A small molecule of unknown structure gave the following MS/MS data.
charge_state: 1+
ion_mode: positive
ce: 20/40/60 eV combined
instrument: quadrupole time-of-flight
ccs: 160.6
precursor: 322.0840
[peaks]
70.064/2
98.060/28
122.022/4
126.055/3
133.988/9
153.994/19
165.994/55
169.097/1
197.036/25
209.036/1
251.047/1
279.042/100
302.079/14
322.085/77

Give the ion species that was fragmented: [M+H]+. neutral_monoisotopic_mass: 321.0759. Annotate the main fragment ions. 279.042 C10H10F3N2O2S+; 165.994 C5H3F3NS+; 98.060 C5H8NO+. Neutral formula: C12H14F3N3O2S. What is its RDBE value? 6. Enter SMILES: c1sc(CN(C)C(=O)C2CC(=O)N(C)C2)nc1C(F)(F)F.
